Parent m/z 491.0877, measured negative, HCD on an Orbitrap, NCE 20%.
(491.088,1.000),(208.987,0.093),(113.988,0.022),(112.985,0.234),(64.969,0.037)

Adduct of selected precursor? [M-H]-. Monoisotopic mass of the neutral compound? 492.0967. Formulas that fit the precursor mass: C15H21ClN8O7S (+1.5 ppm), C21H27ClFO6PS (+2.3 ppm), C16H29Cl2F3O7S (-2.7 ppm), C23H19F3N2O5S (-3.5 ppm); 271 CHNOPSFCl formulas within 5 ppm. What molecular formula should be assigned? C23H19F3N2O5S. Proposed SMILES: O=C(Nc1ccc2c(c1)OCCO2)c1ccc(CNS(=O)(=O)c2cccc(C(F)(F)F)c2)cc1.
